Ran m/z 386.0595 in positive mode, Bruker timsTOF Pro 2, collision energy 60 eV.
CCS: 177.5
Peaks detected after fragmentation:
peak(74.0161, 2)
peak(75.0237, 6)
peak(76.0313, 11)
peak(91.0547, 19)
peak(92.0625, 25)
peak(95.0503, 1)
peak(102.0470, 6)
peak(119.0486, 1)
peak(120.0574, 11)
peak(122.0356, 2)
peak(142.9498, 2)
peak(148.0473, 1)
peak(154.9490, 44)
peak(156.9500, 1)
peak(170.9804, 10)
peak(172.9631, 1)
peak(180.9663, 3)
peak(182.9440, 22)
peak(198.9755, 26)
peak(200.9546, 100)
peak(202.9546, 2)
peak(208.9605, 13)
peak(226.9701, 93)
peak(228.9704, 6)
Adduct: [M+H]+
Formula: C16H20BrNO5
Smiles: O=C(O)CC1(NCc2cc3c(cc2Br)OCCO3)CCOCC1
